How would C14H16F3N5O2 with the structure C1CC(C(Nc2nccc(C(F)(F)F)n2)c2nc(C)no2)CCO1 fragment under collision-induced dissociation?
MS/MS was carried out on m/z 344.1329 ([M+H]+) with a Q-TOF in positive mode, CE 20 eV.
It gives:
FAINT (<5%)	230.091, 242.090 [C11H11F3N3+]
MODERATE (5-30%)	97.065 [C6H9O+], 164.044 [C5H5F3N3+], 278.079, 344.133 [C14H17F3N5O2+]
INTENSE (>30%)	260.101 [C11H13F3N3O+]
CCS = 173.6
